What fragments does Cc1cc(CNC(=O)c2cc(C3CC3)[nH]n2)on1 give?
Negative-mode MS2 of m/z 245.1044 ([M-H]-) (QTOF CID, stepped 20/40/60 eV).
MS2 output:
large:
107.063, 149.072, 150.067, 162.066, 176.083, 189.053, 204.077, 245.105
